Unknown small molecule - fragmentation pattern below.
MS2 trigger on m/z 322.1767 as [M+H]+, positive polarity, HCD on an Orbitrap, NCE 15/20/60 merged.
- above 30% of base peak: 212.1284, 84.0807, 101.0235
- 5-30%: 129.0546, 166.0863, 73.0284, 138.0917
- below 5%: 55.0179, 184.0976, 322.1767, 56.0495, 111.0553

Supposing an [M+H]+ ion, M works out to 322.1767 - 1.0073 = 321.1694 Da.
The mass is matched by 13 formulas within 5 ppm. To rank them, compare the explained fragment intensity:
C16H23N3O4 +1.8 ppm, 100%
C10H24N7O3P +5.0 ppm, 100%
C13H24FN3O5 -1.8 ppm, 98%
Result: C16H23N3O4 (+1.8 ppm, RDBE 7). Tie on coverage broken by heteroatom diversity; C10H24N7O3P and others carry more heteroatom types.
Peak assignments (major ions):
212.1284 C11H18NO3+, loss of C5H6N2O
166.0863 C9H12NO2+, loss of C7H12N2O2
129.0546 C6H9O3+, loss of C10H15N3O
101.0235 C4H5O3+, loss of C12H19N3O
84.0807 C5H10N+, loss of C11H14N2O4; tetrahydropyridinium (piperidine type)
Substructures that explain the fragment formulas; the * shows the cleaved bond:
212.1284 *C1CCCN(C(=O)CCC(=O)OCC)C1
166.0863 *C(=O)CCC(=O)N1CCCC(*)C1
129.0546 *C(=O)CCC(=O)OCC
101.0235 *OC(=O)CCC(*)=O
Pretty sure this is CCOC(=O)CCC(=O)N1CCCC(Oc2ccnc(C)n2)C1 - formula checks out as C16H23N3O4.
